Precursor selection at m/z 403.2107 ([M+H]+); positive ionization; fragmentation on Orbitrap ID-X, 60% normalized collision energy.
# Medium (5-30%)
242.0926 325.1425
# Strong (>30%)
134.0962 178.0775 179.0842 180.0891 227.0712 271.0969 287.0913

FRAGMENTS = 287.0913 C16H15O5+; 271.0969 C16H15O4+; 242.0926 C15H14O3+
FORMULA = C23H30O6
CLASS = Tannins / Hydrolyzable tannins
NP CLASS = Shikimates and Phenylpropanoids; Lignans
GROUPS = phenol, methoxy, benzene ring
SMILES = C1c2cc(OC)c(OC)c(OC)c2-c2c(cc(OC)c(OC)c2O)CC(C)C1C
NAME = Schisanhenol
REPORTED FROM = Schisandra chinensis, Schisandra sphenanthera and 4 more
